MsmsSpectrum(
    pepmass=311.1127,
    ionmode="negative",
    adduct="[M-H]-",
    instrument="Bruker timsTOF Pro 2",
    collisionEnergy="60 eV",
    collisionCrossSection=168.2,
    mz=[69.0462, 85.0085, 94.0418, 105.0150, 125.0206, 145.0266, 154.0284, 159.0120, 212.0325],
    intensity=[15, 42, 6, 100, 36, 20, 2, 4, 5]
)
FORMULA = C14H15F3N4O
RDBE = 8
GROUPS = amide; benzene ring; aryl fluoride
SMILES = C(=O)(NC(C)c1ncnn1CC)c1ccc(F)c(C(F)F)c1
